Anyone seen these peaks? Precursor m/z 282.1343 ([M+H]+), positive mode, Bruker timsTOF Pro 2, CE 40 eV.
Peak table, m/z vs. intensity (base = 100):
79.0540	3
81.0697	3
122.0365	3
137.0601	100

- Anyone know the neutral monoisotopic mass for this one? 281.1263
- Proposed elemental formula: C14H19NO5
- Fragmentation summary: 137.0601 C8H9O2+, 122.0365 C7H6O2+, 81.0697 C6H9+, 79.0540 C6H7+
- What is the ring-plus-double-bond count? 6
- Structure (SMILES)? CCc1cc(C)c(C(=O)N2CCOC(CC(=O)O)C2)o1
